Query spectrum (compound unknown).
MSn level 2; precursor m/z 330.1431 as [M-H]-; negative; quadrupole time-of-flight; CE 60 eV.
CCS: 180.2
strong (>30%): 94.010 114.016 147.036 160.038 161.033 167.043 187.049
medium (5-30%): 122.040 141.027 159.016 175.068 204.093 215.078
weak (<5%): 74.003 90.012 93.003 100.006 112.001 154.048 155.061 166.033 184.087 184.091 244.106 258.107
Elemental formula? C15H20F3N3O2
Which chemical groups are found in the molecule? amide; methoxy; aniline nitrogen; pyridine; piperidine; trifluoromethyl
Please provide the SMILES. COCCC(=O)N1CCC(Nc2ccc(C(F)(F)F)cn2)CC1
Chemical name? 3-methoxy-1-(4-{[5-(trifluoromethyl)pyridin-2-yl]amino}piperidin-1-yl)propan-1-one
